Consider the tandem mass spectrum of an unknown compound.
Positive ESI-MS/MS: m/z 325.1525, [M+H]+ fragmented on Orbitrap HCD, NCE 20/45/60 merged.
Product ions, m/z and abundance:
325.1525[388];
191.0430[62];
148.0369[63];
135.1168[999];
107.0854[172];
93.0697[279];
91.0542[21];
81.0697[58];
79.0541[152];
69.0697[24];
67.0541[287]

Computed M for [M+H]+: 325.1525 - 1.0073 = 324.1452
formula_candidates=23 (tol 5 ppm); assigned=C17H19F3N2O; error=+0.9 ppm; rdbe=8
Can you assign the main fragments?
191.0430 C7H6F3N2O+, loss of C10H14
148.0369 C6H5F3N+, loss of C11H15NO
135.1168 C10H15+, loss of C7H5F3N2O
107.0854 C8H11+, loss of C9H9F3N2O
93.0697 C7H9+, loss of C10H11F3N2O
81.0697 C6H9+, loss of C11H11F3N2O
79.0541 C6H7+, loss of C11H13F3N2O
Match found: C17H19F3N2O / O=C(Nc1ccc(F)c(F)c1F)NC12CC3CC(CC(C3)C1)C2
